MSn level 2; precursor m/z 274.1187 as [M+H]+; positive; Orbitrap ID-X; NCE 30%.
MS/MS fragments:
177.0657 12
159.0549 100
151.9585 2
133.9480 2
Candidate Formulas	C14H15N3O3 (+0.3 ppm), C11H19ClF3NO (+2.6 ppm), C9H18F3N3OS (-3.1 ppm); 11 CHNOPSFCl formulas within 5 ppm
Formula	C14H15N3O3
Fragments	159.0549 C9H7N2O+
Smiles	Cn1nc(C(=O)N2CCC(C(=O)O)C2)c2ccccc21
